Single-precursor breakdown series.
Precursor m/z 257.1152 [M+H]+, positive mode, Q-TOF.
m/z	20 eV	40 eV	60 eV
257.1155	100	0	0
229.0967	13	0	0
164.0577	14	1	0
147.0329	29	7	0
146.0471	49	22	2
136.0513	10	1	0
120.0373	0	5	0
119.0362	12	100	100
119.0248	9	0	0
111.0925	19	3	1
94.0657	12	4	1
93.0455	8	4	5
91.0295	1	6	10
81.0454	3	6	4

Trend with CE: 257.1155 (C12H13N6O+) dominant early, 119.0362 (C5H3N4+) dominant late.
Fragments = 229.0967 C11H11N5O+, 164.0577 C6H6N5O+, 147.0329 C6H3N4O+, 146.0471 C6H4N5+, 119.0362 C5H3N4+, 111.0925 C6H11N2+, 94.0657 C6H8N+
Formula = C12H12N6O
Smiles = N#CC1CCC(NC(=O)c2ccc3[nH]nnc3n2)C1
